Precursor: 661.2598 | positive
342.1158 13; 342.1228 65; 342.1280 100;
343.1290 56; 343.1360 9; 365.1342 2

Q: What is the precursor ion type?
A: [2M+Na]+
Q: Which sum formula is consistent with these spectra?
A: C16H21N3O2S
Q: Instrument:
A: Bruker timsTOF Pro 2
Q: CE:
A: 20 eV
Q: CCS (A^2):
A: 247.8
